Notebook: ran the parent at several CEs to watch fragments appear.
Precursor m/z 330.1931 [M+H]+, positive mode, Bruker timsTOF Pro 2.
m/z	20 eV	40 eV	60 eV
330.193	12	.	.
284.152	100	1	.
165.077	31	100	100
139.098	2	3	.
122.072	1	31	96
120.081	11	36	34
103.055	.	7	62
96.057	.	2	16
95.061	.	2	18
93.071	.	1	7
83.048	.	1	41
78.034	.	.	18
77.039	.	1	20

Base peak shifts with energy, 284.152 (C15H18N5O+) first, then 165.077 (C7H9N4O+) at the top of the ramp.
FRAGMENTS	284.152 C15H18N5O+, 165.077 C7H9N4O+, 122.072 C6H8N3+, 120.081 C8H10N+, 103.055 C8H7+, 96.057 C4H6N3+, 95.061 C5H7N2+, 83.048 C5H7O+
FORMULA	C17H23N5O2
SMILES	C(C)OC(CNC(=O)NC1CCc2ncnn2C1)c1ccccc1
